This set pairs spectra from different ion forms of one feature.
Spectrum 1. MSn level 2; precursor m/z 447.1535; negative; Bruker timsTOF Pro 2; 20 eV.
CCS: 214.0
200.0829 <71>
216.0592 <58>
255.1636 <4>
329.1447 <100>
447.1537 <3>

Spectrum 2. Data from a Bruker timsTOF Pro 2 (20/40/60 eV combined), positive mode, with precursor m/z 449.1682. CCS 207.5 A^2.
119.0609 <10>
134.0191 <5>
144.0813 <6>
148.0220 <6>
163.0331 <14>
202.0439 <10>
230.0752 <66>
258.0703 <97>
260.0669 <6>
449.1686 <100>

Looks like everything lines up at 448.1608 from 447.1535 as [M-H]-, 448.1609 from 449.1682 as [M+H]+ neutral.
1. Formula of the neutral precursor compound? C21H28N4O3S2
2. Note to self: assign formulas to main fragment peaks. from the [M+H]+ precursor, 258.0703 C13H12N3OS+; 230.0752 C12H12N3S+; 202.0439 C10H8N3S+
3. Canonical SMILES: CC(C)CN(C(=O)CSc1nc(C2CC2)n(-c2ccccc2)n1)C1CCS(=O)(=O)C1
